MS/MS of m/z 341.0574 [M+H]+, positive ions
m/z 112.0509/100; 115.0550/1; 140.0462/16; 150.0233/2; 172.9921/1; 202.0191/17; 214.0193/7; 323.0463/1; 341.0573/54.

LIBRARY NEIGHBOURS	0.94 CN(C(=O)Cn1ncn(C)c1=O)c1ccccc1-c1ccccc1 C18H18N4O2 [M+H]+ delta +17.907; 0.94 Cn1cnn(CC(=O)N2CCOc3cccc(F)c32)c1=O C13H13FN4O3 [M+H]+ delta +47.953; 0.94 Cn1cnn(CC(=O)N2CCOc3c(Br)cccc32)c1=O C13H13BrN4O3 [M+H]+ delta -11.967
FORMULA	C14H14Cl2N4O2
SMILES	Cn1cnn(CC(=O)N2CCc3c(Cl)cc(Cl)cc3C2)c1=O
INSTRUMENT	Bruker timsTOF Pro 2
COLLISION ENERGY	stepped 20/40/60 eV
CCS	177.7
